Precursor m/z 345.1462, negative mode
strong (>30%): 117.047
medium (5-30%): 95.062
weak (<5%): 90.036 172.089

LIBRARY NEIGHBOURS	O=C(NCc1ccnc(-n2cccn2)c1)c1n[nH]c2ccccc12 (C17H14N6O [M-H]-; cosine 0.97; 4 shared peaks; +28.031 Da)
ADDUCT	[M-H]-
FORMULA	C19H18N6O
SMILES	n1c(C)cc(C)n1-c1ccc(CNC(=O)c2n[nH]c3ccccc23)cn1
INSTRUMENT	Bruker timsTOF Pro 2
COLLISION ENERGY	60 eV
CCS	196.4
